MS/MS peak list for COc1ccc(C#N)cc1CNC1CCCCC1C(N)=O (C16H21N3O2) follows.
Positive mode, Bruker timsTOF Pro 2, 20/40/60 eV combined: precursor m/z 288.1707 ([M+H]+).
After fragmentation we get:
89.0386	44
91.0542	4
116.0498	100
118.0648	8
144.0543	4
146.0606	85
271.1444	24
288.1711	56
